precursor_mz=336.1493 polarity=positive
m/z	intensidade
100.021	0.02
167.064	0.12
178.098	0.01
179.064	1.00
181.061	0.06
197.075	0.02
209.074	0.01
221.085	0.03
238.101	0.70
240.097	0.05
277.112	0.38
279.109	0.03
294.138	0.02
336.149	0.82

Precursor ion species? [M+H]+
Possible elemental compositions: C13H15F2N9 (+0.5 ppm), C15H21N5O2S (+1.3 ppm), C12H19F6N3O (-3.6 ppm), C12H20ClF2N7 (-4.9 ppm), C9H21ClF3N7O (-8.3 ppm); 46 CHNOPSFCl formulas within 10 ppm
Formula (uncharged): C15H21N5O2S
Neutral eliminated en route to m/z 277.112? C2H5NO
Propose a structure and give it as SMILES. C(c1noc(CC)n1)N1CCC(NC(C)=O)(c2nc(C)cs2)C1
Name: N-{1-[(5-ethyl-1,2,4-oxadiazol-3-yl)methyl]-3-(4-methyl-1,3-thiazol-2-yl)pyrrolidin-3-yl}acetamide
Instrument: Bruker timsTOF Pro 2
Collision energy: 20 eV
CCS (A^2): 179.5
